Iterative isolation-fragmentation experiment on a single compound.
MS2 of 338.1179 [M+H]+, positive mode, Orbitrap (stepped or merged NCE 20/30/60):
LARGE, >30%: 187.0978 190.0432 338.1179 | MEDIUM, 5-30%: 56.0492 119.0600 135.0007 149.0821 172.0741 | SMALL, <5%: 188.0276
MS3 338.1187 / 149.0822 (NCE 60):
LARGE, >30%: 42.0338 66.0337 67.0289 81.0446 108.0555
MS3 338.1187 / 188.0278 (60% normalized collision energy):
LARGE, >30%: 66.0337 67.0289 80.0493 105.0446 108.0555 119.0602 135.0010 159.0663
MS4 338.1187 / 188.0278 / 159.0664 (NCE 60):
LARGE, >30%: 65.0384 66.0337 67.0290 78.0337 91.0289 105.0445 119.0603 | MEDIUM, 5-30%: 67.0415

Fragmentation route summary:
C16H16N7S+, minus C9H7N3S gives C7H9N4+
C16H16N7S+, minus C7H10N4 gives C9H6N3S+
1. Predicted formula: C16H15N7S
2. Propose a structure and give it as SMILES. Cc1cc(NC2CN(c3ncnc4ccsc34)C2)n2nccc2n1
